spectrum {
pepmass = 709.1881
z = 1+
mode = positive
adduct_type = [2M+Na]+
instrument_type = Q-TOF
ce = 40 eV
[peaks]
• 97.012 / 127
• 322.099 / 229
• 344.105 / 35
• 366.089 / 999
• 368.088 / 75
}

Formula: C17H17N3O3S
Fragments: 322.099 C16H17N3NaOS+
Rdbe: 11
Smiles: Cc1ccccc1-c1noc(=O)n1CC(=O)N(C)Cc1cccs1
